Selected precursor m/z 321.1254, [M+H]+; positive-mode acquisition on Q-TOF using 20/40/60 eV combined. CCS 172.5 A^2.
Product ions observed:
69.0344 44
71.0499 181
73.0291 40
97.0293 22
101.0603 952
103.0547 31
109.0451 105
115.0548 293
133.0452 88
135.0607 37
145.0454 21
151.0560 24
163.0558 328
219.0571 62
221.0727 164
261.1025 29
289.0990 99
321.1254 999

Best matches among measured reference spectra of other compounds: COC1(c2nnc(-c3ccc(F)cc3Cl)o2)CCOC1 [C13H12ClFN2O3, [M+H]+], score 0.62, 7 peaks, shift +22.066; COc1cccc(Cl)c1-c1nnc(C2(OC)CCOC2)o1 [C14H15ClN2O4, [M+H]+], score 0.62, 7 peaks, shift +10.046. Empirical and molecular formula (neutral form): C16H17FN2O4. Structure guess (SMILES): COC1(c2nnc(C3(Oc4ccccc4F)CC3)o2)CCOC1.
